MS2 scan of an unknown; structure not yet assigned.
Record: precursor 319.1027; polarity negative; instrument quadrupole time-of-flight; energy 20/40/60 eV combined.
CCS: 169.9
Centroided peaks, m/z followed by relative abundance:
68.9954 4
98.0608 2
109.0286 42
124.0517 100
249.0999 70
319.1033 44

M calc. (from [M-H]-): 319.1027 + 1.0073 = 320.1100 Da
Of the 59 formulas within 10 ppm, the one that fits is C12H15F3N4O3 (+1.1 ppm, RDBE 6).
Explained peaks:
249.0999 C11H13N4O3-, loss of CHF3
124.0517 C5H6N3O-, loss of C7H8F3NO2
109.0286 C6H5O2-, loss of C6H9F3N4O
68.9954 CF3-, loss of C11H14N4O3
The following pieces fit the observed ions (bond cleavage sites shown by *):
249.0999 *C1(O)CCN(C(=O)Nc2cc(OC)ncn2)CC1
124.0517 *Nc1cc(OC)ncn1
68.9954 *C(F)(F)F
ID: COc1cc(NC(=O)N2CCC(O)(C(F)(F)F)CC2)ncn1  FORMULA: C12H15F3N4O3
